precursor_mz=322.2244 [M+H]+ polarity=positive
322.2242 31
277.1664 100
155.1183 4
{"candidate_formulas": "C16H27N5O2 (+2.0 ppm), C11H28ClN9 (+4.7 ppm), C14H26F3N5 (+9.6 ppm); 10 CHNOPSFCl formulas within 10 ppm", "formula": "C16H27N5O2", "fragments": "277.1664 C14H21N4O2+; 155.1183 C8H15N2O+", "rdbe": "6", "groups": "urea; piperidine", "smiles": "CC(C)N(C)c1cnn(C2CCCN(C(=O)N(C)C)C2)c(=O)c1", "instrument": "Bruker timsTOF Pro 2", "collision_energy": "20 eV", "ccs": "179.7"}
